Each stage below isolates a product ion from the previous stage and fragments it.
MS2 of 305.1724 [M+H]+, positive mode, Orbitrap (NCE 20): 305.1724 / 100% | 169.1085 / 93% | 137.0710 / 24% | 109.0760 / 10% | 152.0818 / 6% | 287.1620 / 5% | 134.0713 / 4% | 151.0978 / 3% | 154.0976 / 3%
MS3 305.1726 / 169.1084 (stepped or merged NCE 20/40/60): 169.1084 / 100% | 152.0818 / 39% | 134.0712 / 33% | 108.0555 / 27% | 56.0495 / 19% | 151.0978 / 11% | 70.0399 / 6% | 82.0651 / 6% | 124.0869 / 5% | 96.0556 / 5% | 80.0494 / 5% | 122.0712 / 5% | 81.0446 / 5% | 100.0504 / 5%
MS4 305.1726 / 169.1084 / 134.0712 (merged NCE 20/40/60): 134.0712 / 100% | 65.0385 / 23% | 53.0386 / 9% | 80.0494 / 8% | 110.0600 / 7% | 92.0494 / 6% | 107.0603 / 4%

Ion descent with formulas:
C14H21N6O2+, minus C7H8N2O gives C7H13N4O+, minus H5NO gives C7H8N3+
Formula: C14H20N6O2
Smiles: Cc1cc(C)n(CC(=O)NCC2CCC(c3ncn[nH]3)O2)n1
